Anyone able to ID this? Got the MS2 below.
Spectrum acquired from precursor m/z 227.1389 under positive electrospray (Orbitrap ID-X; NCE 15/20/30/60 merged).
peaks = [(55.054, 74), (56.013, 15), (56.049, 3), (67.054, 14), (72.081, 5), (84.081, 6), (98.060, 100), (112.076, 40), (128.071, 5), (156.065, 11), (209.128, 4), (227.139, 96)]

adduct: [M+H]+
neutral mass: 226.1317
fragments: 156.065 C7H10NO3+, 128.071 C6H10NO2+, 112.076 C6H10NO+, 98.060 C5H8NO+, 84.081 C5H10N+, 67.054 C5H7+, 56.013 C2H2NO+, 55.054 C4H7+
diagnostic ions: 84.081 = tetrahydropyridinium (piperidine type)
formula: C11H18N2O3
groups: carboxylic acid, urea, piperidine, pyrrolidine
smiles: C(=O)(O)C1CCN(C(=O)N2CCCC2)CC1
